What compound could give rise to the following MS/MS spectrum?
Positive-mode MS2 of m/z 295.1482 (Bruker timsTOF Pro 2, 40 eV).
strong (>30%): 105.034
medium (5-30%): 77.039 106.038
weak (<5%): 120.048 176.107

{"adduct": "[M+H]+", "neutral_mass": "294.1402", "precursor_ion": "C15H23N2O2S+", "fragments": "176.107 C11H14NO+, 120.048 C4H10NOS+, 105.034 C7H5O+, 77.039 C6H5+", "diagnostic_ions": "105.034 = benzoyl, 77.039 = phenyl", "formula": "C15H22N2O2S", "rdbe": "6", "groups": "amide; tertiary amine; benzene ring", "smiles": "c1(C(=O)NCC(C)(C)N2CCS(=O)CC2)ccccc1"}
